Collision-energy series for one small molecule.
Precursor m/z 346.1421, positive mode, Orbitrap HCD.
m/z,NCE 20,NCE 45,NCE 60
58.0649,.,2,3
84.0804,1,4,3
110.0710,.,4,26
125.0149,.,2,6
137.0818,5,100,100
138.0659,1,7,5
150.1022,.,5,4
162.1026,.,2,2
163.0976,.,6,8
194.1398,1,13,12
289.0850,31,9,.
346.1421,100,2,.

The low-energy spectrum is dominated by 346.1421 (C17H21ClN5O+), the high-energy spectrum by 137.0818 (C6H9N4+).
ADDUCT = [M+H]+
FRAGMENTS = 289.0850 C14H14ClN4O+; 194.1398 C9H16N5+; 137.0818 C6H9N4+; 110.0710 C5H8N3+
FORMULA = C17H20ClN5O
SMILES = CN1CCN(c2cc(NC(=O)Cc3ccc(Cl)cc3)ncn2)CC1
